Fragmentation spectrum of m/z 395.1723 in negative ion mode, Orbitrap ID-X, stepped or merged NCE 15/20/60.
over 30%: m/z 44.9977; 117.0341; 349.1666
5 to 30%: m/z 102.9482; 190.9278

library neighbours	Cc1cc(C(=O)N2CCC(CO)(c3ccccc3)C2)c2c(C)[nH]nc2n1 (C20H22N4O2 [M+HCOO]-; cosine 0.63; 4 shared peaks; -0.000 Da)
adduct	[M+HCOO]-
neutral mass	350.1743
formula	C20H22N4O2
fragments	349.1666 C20H21N4O2-; 117.0341 C8H5O-
groups	amide; benzene ring; piperidine; furan; pyrimidine
smiles	Cc1cc(N2CCC(NC(=O)c3cc4ccccc4o3)CC2)nc(C)n1
